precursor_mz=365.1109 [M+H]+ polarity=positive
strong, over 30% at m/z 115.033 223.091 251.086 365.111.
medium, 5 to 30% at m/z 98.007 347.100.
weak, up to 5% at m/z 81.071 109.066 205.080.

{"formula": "C16H20N4O2S2", "neutral_losses": "H2O (water) to 347.100", "groups": "amide; thiazole", "name": "(1r,4r)-N1,N4-bis[(1,3-thiazol-2-yl)methyl]cyclohexane-1,4-dicarboxamide", "smiles": "O=C(NCc1nccs1)C1CCC(C(=O)NCc2nccs2)CC1", "instrument": "Bruker timsTOF Pro 2", "collision_energy": "20 eV", "ccs": "198.3"}
